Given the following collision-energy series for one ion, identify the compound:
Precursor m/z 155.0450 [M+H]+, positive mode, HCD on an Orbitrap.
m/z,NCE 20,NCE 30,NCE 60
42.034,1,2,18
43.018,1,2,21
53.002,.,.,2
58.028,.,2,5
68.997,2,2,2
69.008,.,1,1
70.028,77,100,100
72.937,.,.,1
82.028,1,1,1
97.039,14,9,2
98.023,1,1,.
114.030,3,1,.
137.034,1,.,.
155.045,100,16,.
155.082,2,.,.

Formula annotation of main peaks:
97.039 C4H5N2O+, 43.018 C2H3O+
What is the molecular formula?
C6H6N2O3
2D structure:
O=C(O)Cn1cnccc1=O
